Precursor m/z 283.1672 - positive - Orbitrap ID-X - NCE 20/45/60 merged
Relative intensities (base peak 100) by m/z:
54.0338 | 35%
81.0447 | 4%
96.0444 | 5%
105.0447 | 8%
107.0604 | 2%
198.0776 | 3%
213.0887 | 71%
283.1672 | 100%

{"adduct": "[M+H]+", "formula": "C15H18N6", "smiles": "CCC(CC)Nc1ccc2nnc(-c3ccccn3)n2n1"}
